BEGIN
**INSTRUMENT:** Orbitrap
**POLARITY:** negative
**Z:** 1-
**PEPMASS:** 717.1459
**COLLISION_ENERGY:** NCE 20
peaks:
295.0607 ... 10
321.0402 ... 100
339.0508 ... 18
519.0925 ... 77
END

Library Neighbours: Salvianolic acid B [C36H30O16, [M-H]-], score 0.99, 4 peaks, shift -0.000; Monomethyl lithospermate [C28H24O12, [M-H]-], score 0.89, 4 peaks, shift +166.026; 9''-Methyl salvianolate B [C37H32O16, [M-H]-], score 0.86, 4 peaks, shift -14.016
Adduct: [M-H]-
Formula: C36H30O16
Fragments: 519.0925 C27H19O11-, 339.0508 C18H11O7-, 321.0402 C18H9O6-
Class: Phenylpropanoids and polyketides > Stilbenes
Smiles: Oc1c(O)ccc(C=CC(=O)OC(Cc2ccc(O)c(O)c2)C(=O)O)c1C(=Cc1ccc(O)c(O)c1)C(=O)OC(Cc1ccc(O)c(O)c1)C(=O)O
Name: Salvianolic acid E
Reported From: Salvia miltiorrhiza
